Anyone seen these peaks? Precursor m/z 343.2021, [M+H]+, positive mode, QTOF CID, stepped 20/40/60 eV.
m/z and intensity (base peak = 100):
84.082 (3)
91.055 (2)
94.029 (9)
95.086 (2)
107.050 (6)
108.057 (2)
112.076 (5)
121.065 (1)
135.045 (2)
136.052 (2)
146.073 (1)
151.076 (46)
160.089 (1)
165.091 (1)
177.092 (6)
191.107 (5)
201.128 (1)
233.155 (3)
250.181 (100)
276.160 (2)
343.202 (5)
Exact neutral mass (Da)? 342.1943
Give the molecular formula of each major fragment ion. 250.181 C15H24NO2+, 151.076 C9H11O2+, 94.029 C5H4NO+
What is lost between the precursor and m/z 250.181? C5H3NO
Formula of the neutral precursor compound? C20H26N2O3
SMILES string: c1c[nH]c(C(=O)N2CCCCC2CCc2ccc(OC)c(OC)c2)c1
